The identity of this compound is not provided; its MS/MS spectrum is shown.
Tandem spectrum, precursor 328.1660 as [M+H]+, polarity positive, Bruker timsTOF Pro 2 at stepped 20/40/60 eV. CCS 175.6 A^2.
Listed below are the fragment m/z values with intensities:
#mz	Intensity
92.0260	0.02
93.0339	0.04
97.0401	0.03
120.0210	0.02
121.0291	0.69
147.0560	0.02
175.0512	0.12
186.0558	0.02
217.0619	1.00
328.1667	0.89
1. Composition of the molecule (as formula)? C18H21N3O3
2. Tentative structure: Cc1nc(COc2ccccc2C(=O)N2CC3CCCC3C2)no1
